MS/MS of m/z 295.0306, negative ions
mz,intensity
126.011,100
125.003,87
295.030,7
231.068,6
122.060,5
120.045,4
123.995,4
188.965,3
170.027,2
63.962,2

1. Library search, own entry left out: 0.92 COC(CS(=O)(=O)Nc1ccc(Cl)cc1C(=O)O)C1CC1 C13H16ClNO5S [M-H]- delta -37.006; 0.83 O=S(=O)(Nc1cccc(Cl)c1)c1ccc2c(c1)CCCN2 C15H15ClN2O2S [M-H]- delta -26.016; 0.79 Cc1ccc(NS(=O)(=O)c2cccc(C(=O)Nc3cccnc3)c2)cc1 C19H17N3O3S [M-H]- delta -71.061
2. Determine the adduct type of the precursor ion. [M-H]-
3. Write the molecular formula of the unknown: C13H13ClN2O2S
4. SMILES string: Cc1ccc(S(=O)(=O)Nc2ccc(Cl)cc2)cc1N
5. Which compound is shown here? 3-Amino-N-(4-chloro-phenyl)-4-methyl-benzenesulfonamide
6. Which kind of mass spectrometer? Orbitrap ID-X
7. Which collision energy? NCE 60%
